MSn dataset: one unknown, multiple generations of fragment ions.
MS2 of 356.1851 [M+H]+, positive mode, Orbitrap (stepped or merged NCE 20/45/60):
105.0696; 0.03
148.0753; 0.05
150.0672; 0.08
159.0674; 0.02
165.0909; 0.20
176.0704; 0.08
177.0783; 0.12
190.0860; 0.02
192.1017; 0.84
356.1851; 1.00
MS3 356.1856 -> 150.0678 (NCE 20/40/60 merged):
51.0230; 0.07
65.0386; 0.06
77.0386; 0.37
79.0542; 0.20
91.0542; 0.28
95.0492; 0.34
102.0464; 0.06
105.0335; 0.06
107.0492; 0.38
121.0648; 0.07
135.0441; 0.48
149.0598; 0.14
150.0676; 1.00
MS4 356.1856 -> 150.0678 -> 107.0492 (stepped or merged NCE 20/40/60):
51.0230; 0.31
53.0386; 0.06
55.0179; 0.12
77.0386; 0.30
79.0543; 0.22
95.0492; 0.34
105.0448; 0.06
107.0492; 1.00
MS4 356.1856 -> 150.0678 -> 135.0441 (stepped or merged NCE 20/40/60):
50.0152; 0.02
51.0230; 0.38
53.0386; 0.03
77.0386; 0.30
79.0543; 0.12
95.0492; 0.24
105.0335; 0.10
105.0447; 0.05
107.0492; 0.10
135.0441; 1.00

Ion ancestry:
C21H26NO4+ -(C12H16NO2)-> C9H10O2+ -(C2H3O)-> C7H7O+
C21H26NO4+ -(C12H16NO2)-> C9H10O2+ -(CH3)-> C8H7O2+
Q: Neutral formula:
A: C21H25NO4
Q: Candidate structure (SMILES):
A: COc1cc2c(cc1OC)C1Cc3ccc(OC)c(OC)c3CN1CC2
Q: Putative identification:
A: D-Tetrahydropalmatine
Q: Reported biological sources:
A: Corydalis cava, Stephania venosa, Corydalis yanhusuo, Corydalis pallida, among others
